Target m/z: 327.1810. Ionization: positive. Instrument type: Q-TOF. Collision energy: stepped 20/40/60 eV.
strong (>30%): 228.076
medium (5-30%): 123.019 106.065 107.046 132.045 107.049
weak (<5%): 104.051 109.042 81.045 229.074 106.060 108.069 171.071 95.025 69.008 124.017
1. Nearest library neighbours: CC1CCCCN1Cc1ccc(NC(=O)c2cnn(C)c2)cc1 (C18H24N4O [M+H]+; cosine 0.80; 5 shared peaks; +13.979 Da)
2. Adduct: [M+H]+
3. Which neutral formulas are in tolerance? C14H27FO7 (-1.1 ppm), C18H22N4O2 (-1.7 ppm), C10H24ClFN8O (-2.6 ppm), C12H27ClN4O4 (+5.0 ppm), C14H18N10 (+6.5 ppm); 31 CHNOPSFCl formulas within 10 ppm
4. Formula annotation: C18H22N4O2
5. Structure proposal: CC1CCN(Cc2ccc(NC(=O)c3ccc(=O)[nH]n3)cc2)CC1
